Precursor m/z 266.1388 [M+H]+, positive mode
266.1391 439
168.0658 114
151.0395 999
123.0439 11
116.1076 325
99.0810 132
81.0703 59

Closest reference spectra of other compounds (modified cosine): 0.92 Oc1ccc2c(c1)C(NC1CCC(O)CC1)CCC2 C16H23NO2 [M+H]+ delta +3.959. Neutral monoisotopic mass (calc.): 265.1314. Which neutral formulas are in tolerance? C14H19NO4 (+0.4 ppm), C7H16F5N5 (-4.0 ppm), C12H24FNS2 (-7.2 ppm), C12H16FN5O (-8.9 ppm), C12H18F3NO2 (+9.7 ppm); 13 CHNOPSFCl formulas within 10 ppm. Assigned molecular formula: C14H19NO4. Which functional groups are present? amide; phenol; methoxy; benzene ring. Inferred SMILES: COc1ccc(O)c(C(=O)NC2CCCOCC2)c1. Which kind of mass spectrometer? Bruker timsTOF Pro 2. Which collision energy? 20 eV. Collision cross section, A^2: 160.2.
